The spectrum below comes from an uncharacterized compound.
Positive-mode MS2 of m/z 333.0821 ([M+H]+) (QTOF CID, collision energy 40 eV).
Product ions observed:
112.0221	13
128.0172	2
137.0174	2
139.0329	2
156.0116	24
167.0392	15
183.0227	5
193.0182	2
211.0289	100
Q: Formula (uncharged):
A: C15H13FN4O2S
Q: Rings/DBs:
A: 11
Q: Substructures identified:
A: ester; benzene ring; thiazole; aryl fluoride
Q: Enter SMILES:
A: Cc1nc(-c2nnc[nH]2)sc1C(=O)OC(C)c1cccc(F)c1
Q: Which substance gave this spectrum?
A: 1-(3-fluorophenyl)ethyl 4-methyl-2-(4H-1,2,4-triazol-3-yl)-1,3-thiazole-5-carboxylate
